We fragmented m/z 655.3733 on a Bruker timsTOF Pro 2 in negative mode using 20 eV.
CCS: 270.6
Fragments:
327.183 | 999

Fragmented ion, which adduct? [2M-H]-. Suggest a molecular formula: C18H24N4O2. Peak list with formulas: 327.183 C18H23N4O2-.
